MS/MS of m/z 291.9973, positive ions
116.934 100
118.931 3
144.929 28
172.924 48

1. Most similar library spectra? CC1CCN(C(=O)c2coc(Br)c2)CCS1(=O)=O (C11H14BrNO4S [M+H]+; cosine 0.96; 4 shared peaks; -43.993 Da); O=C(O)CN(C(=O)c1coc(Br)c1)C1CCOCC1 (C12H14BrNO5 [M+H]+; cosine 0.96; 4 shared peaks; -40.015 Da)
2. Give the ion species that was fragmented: [M+H-CH3OH]+
3. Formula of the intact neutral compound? C14H14BrNO3
4. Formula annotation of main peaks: 172.924 C5H2BrO2+, 144.929 C4H2BrO+, 116.934 C3H2Br+
5. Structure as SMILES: O(C)C(CNC(=O)c1coc(Br)c1)c1ccccc1
6. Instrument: Bruker timsTOF Pro 2
7. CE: 60 eV
8. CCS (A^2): 166.7
